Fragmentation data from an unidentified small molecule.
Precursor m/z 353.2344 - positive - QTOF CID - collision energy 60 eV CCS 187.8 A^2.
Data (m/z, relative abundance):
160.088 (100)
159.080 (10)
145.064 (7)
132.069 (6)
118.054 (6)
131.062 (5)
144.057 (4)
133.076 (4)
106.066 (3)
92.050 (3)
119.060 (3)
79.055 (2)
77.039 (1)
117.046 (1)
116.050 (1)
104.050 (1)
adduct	[M+H]+
precursor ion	C21H29N4O+
formula	C21H28N4O
rdbe	10
smiles	c1(CN(Cc2cnc3c(c2)c(C)nn3C)CC(C)(O)CC)ccccc1
name	1-[benzyl({1,3-dimethyl-1H-pyrazolo[3,4-b]pyridin-5-yl}methyl)amino]-2-methylbutan-2-ol
